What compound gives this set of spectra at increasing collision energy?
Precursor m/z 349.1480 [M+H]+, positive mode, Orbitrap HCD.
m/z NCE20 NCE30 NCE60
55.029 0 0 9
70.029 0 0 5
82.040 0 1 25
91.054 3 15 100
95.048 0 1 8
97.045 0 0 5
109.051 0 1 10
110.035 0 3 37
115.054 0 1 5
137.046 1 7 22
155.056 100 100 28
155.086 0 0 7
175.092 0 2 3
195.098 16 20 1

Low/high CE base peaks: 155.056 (C5H7N4O2+) / 91.054 (C7H7+).
1. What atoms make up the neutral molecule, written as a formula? C17H18F2N4O2
2. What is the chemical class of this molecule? Organoheterocyclic compounds > Diazines > Pyrimidines and pyrimidine derivatives
3. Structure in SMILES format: C(=O)(NO)c1cnc(NC2(c3ccccc3)CCC(F)(F)CC2)nc1
